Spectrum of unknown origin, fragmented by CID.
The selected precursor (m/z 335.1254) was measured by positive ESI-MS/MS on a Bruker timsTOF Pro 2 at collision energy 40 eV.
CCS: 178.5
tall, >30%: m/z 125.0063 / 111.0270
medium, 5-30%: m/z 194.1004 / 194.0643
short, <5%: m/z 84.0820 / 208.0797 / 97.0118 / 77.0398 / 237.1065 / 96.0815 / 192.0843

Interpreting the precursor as [M+H]+ gives M = 335.1254 - 1.0073, i.e. 334.1181 Da.
At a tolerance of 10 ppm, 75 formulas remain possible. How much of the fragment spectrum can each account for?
C9H15F5N6O2 +1.4 ppm, 100%
C12H17F3N6S -1.9 ppm, 100%
C17H22N2OS2 +2.3 ppm, 100%
Candidates C17H22N2OS2 and C9H15F5N6O2 share identical fragment coverage; final call C17H22N2OS2 (+2.3 ppm, RDBE 8).
Annotated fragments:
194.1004 C11H16NS+, loss of C6H7NOS
194.0643 C10H12NOS+, loss of C7H11NS
125.0063 C6H5OS+, loss of C11H18N2S
111.0270 C6H7S+, loss of C11H16N2OS
84.0820 C5H10N+, loss of C12H13NOS2; tetrahydropyridinium (piperidine type)
Formula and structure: C17H22N2OS2; Cc1ccc(C(=O)NC2CCN(CCc3cccs3)CC2)s1
